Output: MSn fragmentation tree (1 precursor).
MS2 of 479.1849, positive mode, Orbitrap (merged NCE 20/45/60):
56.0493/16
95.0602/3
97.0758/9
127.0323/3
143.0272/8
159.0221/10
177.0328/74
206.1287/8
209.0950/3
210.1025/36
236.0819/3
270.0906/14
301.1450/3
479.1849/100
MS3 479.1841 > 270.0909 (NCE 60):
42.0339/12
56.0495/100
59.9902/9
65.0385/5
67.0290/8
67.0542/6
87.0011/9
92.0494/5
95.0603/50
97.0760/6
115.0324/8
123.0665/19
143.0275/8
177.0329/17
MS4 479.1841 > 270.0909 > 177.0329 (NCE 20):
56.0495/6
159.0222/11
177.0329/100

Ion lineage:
C24H27N6O3S+ -(C13H11N3)-> C11H16N3O3S+
Adduct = [M+H]+
Formula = C24H26N6O3S
Smiles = CCn1cnc(S(=O)(=O)N2CCCC(C(=O)Nc3ccc(-c4nc5ccccc5[nH]4)cc3)C2)c1
Name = N-[4-(1H-1,3-BENZODIAZOL-2-YL)PHENYL]-1-[(1-ETHYL-1H-IMIDAZOL-4-YL)SULFONYL]PIPERIDINE-3-CARBOXAMIDE
